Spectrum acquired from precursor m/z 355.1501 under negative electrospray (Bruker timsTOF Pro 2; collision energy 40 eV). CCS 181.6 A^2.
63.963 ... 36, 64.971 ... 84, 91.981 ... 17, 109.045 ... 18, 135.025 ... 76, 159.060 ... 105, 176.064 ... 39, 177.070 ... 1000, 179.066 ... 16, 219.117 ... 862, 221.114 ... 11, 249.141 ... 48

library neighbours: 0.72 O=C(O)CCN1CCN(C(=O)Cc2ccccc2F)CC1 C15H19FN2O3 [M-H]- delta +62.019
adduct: [M-H]-
candidate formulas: C17H25FN2O3S (+1.1 ppm), C12H29ClN6S2 (-2.8 ppm), C16H30ClFO3S (-4.1 ppm), C17H28N2O2S2 (-5.2 ppm); 68 CHNOPSFCl formulas within 10 ppm
formula: C17H25FN2O3S
fragments: 249.141 C14H18FN2O-; 219.117 C9H19N2O2S-; 177.070 C6H13N2O2S-; 159.060 C6H11N2OS-; 135.025 C8H4FO-; 64.971 HO2S-; 63.963 O2S-
smiles: CC(C)S(=O)(=O)NCC1CCCN(C(=O)Cc2cccc(F)c2)C1
